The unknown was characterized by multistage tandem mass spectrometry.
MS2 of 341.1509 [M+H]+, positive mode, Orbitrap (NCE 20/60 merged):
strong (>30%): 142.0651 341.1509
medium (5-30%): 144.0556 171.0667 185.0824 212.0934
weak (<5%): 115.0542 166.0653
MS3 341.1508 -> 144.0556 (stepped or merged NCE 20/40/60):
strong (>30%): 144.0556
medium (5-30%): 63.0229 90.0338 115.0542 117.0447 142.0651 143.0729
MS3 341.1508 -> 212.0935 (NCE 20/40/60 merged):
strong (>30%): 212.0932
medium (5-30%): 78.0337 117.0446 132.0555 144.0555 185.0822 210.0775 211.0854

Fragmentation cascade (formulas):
C20H17N6+ -(C9H7N)-> C11H10N5+
Q: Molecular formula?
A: C20H16N6
Q: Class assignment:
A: Organoheterocyclic compounds / Quinolines and derivatives
Q: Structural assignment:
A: Cn1cc(-c2ccc3ncc(Cc4ccc5ncccc5c4)n3n2)cn1
Q: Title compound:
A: NVP-BVU972
